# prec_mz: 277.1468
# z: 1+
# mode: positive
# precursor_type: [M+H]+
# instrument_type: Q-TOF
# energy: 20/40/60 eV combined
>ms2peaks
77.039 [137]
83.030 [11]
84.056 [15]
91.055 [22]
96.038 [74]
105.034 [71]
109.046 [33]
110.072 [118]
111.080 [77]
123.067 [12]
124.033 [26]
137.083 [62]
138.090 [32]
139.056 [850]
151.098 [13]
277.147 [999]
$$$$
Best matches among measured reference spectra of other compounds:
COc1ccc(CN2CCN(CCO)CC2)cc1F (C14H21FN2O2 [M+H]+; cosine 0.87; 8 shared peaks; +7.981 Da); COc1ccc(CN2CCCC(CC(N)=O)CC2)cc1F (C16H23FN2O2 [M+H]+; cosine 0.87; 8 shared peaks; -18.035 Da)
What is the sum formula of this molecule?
C14H17FN4O
Identify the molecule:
7-[(3-fluoro-4-methoxyphenyl)methyl]-3-methyl-5H,6H,7H,8H-[1,2,4]triazolo[4,3-a]pyrazine
Candidate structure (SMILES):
COc1ccc(CN2CCn3c(C)nnc3C2)cc1F
